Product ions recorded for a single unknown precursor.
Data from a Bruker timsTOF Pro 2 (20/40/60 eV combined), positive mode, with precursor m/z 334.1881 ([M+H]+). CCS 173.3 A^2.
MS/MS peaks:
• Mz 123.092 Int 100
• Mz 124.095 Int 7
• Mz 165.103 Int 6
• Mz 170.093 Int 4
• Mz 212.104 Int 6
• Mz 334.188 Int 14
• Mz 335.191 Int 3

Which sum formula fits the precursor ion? C16H24N5O3+
Main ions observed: 212.104 C9H14N3O3+; 165.103 C9H13N2O+; 123.092 C7H11N2+
Precursor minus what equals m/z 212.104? C7H10N2
Determine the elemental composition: C16H23N5O3
What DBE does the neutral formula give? 8
Structure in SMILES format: Cc1noc(COC2CN(C(=O)CC(C)c3c(C)n[nH]c3C)C2)n1
